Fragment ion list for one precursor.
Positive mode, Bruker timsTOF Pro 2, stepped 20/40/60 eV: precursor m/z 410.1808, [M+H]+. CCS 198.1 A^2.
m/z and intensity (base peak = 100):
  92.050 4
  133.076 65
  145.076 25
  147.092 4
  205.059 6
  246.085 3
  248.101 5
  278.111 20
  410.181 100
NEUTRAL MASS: 409.1726
PRECURSOR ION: C19H23F3N5O2+
FRAGMENTS: 278.111 C11H15F3N3O2+; 145.076 C9H9N2+; 133.076 C8H9N2+
FORMULA: C19H22F3N5O2
RDBE: 10
GROUPS: methoxy, tertiary amine, pyridine, piperidine, imidazole, trifluoromethyl
SMILES: COC1(c2nc(CC(F)(F)F)no2)CCN(Cc2cnc3ccc(C)cn23)CC1
